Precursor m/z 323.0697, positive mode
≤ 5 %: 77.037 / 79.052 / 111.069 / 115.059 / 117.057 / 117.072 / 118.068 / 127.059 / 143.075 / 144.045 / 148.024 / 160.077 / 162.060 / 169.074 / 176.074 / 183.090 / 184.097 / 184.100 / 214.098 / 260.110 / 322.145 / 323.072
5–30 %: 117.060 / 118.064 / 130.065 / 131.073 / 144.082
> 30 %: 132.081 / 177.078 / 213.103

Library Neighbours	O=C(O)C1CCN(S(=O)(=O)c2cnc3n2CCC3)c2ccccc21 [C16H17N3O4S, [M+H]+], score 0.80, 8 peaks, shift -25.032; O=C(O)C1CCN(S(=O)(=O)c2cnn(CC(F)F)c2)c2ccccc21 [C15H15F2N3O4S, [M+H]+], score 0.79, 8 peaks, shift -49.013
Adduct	[M+H]+
Neutral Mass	322.0623
Candidate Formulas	C8H13F3N2O8 (+0.1 ppm), C14H14N2O5S (+0.3 ppm), C14H20ClFOS2 (-1.2 ppm), C8H17Cl2FN4O4 (+4.1 ppm), C9H20FO7PS (-8.4 ppm); 97 CHNOPSFCl formulas within 10 ppm
Formula	C14H14N2O5S
Fragments	177.078 C10H11NO2+, 132.081 C9H10N+, 130.065 C9H8N+
Rdbe	9
Groups	carboxylic acid, aniline nitrogen, sulfonamide, benzene ring
Smiles	O=C(O)C1CCN(S(=O)(=O)Cc2ccon2)c2ccccc21
Instrument	Bruker timsTOF Pro 2
Collision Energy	stepped 20/40/60 eV
Ccs	165.3
